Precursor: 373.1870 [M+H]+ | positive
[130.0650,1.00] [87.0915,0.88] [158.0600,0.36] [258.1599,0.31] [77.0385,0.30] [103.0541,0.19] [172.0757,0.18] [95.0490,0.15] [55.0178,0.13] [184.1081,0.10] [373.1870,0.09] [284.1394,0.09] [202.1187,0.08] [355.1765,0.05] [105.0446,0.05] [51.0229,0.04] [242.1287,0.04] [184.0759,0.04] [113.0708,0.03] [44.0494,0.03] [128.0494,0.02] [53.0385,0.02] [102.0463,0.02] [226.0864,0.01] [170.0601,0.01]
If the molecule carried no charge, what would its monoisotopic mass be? 372.1798. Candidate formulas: C19H24N4O4 (-0.1 ppm), C17H32ClF2O2P (+0.2 ppm), C16H28ClF3N2O2 (+1.6 ppm), C13H25N8O3P (+2.7 ppm); 36 CHNOPSFCl formulas within 5 ppm. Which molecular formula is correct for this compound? C19H24N4O4. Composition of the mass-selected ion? C19H25N4O4+. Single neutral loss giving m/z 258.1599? C4H5NO3. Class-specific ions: 130.0650 = indolylmethyl (quinolinium); 77.0385 = phenyl. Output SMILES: O=C(O)CCNC(=O)N1CCN(C(=O)CCc2c[nH]c3ccccc23)CC1. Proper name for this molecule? N-({4-[3-(1H-indol-3-yl)propanoyl]piperazin-1-yl}carbonyl)-beta-alanine. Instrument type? Orbitrap ID-X, MSn scans merged into one pseudo-MS2. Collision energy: NCE 20/30/40/60 merged.
